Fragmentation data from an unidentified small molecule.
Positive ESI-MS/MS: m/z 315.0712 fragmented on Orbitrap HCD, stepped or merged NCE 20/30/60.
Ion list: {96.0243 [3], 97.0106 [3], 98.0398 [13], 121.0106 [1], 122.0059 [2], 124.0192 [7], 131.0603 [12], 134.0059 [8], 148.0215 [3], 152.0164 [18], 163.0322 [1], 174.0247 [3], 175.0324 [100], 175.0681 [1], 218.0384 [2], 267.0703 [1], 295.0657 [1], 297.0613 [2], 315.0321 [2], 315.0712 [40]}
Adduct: [M+H]+
Neutral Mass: 314.0638
Precursor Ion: C15H12FN4OS+
Fragments: 175.0324 C9H7N2S+; 124.0192 C6H3FNO+; 98.0398 C5H5FN+
Formula: C15H11FN4OS
Rdbe: 12
Groups: amide, pyridine, thiophene, aryl fluoride
Smiles: O=C(NCc1nccnc1-c1cccs1)c1ccncc1F
